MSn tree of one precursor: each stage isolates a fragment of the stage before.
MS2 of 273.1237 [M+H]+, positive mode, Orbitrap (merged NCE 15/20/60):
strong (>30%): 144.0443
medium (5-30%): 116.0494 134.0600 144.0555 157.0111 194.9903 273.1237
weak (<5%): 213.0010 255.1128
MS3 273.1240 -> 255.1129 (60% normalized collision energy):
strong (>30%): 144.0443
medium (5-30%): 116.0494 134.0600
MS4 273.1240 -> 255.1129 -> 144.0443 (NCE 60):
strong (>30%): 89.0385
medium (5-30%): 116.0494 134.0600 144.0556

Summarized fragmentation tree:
C15H17N2O3+ -(H2O)-> C15H15N2O2+ -(C6H9NO)-> C9H6NO+
formula	C15H16N2O3
smiles	O=C(O)CC1CCCN1C(=O)c1ccc2cc[nH]c2c1
